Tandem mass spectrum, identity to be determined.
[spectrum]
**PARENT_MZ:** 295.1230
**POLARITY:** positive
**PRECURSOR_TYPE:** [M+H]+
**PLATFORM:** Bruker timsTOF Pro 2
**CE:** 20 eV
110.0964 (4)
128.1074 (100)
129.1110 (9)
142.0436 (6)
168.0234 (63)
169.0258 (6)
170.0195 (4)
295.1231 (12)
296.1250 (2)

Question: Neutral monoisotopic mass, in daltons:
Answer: 294.1150
Question: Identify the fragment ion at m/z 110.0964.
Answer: C7H12N+
Question: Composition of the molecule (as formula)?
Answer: C13H18N4O2S
Question: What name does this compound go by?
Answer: 1-(5-cyclopropyl-1,3,4-thiadiazol-2-yl)-3-[(1RS,2RS&,4SR,6SR&)-6-hydroxybicyclo[2.2.1]heptan-2-yl]urea
Question: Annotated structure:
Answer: O=C(Nc1nnc(C2CC2)s1)NC1CC2CC(O)C1C2
